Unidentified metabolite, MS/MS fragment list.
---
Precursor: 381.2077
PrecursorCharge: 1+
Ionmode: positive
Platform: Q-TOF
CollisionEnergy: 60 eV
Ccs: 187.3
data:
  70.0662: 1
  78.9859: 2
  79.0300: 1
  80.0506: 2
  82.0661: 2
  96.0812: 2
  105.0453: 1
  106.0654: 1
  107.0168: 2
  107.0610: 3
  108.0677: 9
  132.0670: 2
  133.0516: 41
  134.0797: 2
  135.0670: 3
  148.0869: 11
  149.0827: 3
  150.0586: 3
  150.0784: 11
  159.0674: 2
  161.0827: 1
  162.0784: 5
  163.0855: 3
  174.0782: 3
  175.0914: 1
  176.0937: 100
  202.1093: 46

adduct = [M+H]+
formula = C17H28N6O2S
smiles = Cc1nc(N2CCN(CCS(C)(=O)=O)CC2)c2cnn(C(C)(C)C)c2n1
name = 1-{1-tert-butyl-6-methyl-1H-pyrazolo[3,4-d]pyrimidin-4-yl}-4-(2-methanesulfonylethyl)piperazine
